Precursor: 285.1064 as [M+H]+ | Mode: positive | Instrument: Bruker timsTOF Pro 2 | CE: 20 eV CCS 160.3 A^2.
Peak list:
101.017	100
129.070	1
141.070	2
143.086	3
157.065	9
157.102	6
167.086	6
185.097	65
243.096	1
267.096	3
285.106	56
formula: C16H16N2OS
groups: amide, benzene ring, thiazole
smiles: O=C(Nc1nccs1)C1CC12CCCc1ccccc12
